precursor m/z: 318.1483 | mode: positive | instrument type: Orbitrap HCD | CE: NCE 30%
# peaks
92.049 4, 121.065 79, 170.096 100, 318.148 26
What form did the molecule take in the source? [M+H]+. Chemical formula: C21H19NO2. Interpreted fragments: 170.096 C12H12N+; 121.065 C8H9O+; 92.049 C6H6N+. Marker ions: 121.065 = methoxybenzyl. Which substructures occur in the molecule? amide, methoxy, benzene ring. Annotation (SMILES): c1ccc(N(C(=O)Cc2ccc(OC)cc2)c2ccccc2)cc1.
